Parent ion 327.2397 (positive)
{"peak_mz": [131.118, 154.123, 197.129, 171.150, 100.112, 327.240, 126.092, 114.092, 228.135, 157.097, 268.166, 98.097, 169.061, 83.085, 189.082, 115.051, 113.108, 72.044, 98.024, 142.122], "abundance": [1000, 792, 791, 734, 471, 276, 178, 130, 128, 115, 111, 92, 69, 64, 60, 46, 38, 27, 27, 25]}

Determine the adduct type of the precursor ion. [M+H]+
Which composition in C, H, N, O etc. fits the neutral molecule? C16H30N4O3
Fragmentation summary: 228.135 C10H18N3O3+; 197.129 C10H17N2O2+; 171.150 C9H19N2O+; 154.123 C9H16NO+; 131.118 C6H15N2O+; 126.092 C7H12NO+; 114.092 C6H12NO+; 100.112 C6H14N+
Which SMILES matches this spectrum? C(CC(=O)NC(C)C)NC(=O)NCCC(=O)N1CCCCCC1
Instrument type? Bruker timsTOF Pro 2
Energy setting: 20/40/60 eV combined
CCS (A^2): 185.4
